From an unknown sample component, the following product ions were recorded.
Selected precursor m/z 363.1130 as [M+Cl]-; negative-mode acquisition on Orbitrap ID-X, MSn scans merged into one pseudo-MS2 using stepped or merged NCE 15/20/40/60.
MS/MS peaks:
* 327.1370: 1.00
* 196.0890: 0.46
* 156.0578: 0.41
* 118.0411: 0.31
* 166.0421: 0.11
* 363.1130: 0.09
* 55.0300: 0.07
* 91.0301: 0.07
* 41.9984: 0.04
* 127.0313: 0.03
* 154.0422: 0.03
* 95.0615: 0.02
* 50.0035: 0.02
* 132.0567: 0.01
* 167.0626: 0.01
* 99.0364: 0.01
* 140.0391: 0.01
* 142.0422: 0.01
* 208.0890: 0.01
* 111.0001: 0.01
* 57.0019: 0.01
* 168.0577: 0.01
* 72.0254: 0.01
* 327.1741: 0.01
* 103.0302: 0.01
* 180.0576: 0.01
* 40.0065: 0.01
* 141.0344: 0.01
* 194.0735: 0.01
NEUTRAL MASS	328.1448
FORMULA	C16H17FN6O
RDBE	11
GROUPS	nitrile, pyridine, pyrimidine, aryl fluoride
SMILES	Cc1nc(N(C)CC2CN(c3ccc(C#N)cn3)C2)[nH]c(=O)c1F
